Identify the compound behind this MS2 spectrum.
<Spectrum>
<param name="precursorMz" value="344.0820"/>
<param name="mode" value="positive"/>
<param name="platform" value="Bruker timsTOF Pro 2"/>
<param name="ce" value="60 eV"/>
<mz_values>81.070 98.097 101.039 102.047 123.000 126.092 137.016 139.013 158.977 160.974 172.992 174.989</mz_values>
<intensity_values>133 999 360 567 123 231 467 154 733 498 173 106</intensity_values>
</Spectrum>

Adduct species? [M+H]+. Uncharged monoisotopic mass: 343.0742. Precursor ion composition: C16H20Cl2NO3+. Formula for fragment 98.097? C6H12N+. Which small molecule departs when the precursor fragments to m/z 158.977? C9H15NO3. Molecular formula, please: C16H19Cl2NO3. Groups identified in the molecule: carboxylic acid, amide, benzene ring, piperidine, aryl chloride. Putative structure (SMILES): CC1CCC(C(=O)O)CN1C(=O)CCc1ccc(Cl)c(Cl)c1.
